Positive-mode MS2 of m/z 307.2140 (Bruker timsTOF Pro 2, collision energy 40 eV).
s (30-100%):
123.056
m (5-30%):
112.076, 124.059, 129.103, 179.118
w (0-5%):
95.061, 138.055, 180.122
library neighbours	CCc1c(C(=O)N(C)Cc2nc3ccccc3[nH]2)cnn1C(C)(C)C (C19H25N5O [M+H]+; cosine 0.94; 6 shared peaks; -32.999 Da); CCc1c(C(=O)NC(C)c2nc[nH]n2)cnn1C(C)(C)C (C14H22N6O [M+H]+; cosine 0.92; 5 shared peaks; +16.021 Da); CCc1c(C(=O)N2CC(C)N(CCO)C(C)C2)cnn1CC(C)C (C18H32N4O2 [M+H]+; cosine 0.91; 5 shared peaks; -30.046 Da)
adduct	[M+H]+
formula	C16H26N4O2
fragments	179.118 C10H15N2O+; 129.103 C6H13N2O+; 123.056 C6H7N2O+; 112.076 C6H10NO+; 95.061 C5H7N2+
smiles	CCc1c(C(=O)N2CC(C)C(C(N)=O)C2)cnn1CC(C)C
